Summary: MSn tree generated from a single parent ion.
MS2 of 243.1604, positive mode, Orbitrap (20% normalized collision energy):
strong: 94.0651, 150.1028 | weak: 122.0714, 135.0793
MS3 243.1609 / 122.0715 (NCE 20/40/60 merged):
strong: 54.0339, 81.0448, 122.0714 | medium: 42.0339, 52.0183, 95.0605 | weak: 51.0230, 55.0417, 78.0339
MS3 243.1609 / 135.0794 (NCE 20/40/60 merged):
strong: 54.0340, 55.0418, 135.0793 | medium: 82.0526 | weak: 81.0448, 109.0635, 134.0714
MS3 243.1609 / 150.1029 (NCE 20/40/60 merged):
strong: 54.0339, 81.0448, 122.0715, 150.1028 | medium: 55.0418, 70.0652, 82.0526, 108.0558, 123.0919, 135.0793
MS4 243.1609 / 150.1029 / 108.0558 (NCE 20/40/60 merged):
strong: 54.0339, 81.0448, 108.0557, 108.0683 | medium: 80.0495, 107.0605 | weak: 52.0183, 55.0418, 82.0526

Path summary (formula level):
C14H19N4+, minus C8H11N gives C6H8N3+
C14H19N4+, minus C7H10N gives C7H9N3+
C14H19N4+, minus C6H7N gives C8H12N3+, minus C3H6 gives C5H6N3+
adduct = [M]+
formula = C14H19N4+
class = Diazines / Pyrimidines and pyrimidine derivatives
smiles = CCCc1ncc(C[n+]2ccccc2C)c(N)n1
name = amprolium
